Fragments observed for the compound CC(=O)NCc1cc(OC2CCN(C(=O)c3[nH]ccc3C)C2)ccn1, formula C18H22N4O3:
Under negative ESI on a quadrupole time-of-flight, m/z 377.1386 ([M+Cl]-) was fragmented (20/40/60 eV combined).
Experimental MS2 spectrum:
strong (>30%): 123.0566 [C6H7N2O-] 165.0670 [C8H9N2O2-] 377.1381
medium (5-30%): 94.0301 [C5H4NO-] 195.1267 341.1620 [C18H21N4O3-]
CCS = 190.8
